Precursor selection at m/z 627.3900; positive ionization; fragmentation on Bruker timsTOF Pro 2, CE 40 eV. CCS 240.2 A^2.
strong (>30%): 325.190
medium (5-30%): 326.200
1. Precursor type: [2M+Na]+
2. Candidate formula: C18H26N2O2
3. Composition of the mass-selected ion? C36H52N4NaO4+
4. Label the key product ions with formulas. 325.190 C18H26N2NaO2+
